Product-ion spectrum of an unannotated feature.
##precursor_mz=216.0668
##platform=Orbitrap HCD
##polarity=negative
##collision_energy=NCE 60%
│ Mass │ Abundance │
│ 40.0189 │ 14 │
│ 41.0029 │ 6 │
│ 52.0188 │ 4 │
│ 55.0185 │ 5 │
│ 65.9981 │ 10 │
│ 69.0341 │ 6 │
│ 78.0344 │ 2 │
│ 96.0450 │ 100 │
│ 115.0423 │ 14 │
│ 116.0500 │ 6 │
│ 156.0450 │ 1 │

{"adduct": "[M-H]-", "formula": "C12H11NO3", "smiles": "CCc1onc(-c2ccccc2)c1C(=O)O"}
